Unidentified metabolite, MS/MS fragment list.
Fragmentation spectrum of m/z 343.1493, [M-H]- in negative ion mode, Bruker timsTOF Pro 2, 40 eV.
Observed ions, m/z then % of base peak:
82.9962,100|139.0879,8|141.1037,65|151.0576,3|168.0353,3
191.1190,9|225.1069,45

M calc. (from [M-H]-): 343.1493 + 1.0073 = 344.1566 Da
Elemental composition C19H24N2O2S (+2.1 ppm, RDBE 9), picked from 65 formulas within 10 ppm.
So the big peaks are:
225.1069 C11H17N2OS-, loss of C8H6O
191.1190 C11H15N2O-, loss of C8H8OS
168.0353 C7H8N2OS-, loss of C12H15O
151.0576 C9H11S-, loss of C10H12N2O2
141.1037 C7H13N2O-, loss of C12H10OS
139.0879 C7H11N2O-, loss of C12H12OS
82.9962 C4H3S-, loss of C15H20N2O2
Structural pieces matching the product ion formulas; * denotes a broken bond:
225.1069 *NCC(=O)NC(CC(C)C)c1cccs1
168.0353 *NCC(=O)NC(*)c1cccs1
151.0576 *C(CC(C)C)c1cccs1
141.1037 *NCC(=O)NC(*)CC(C)C
What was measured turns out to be CC(C)CC(NC(=O)CNC(=O)Cc1ccccc1)c1cccs1, i.e. C19H24N2O2S.
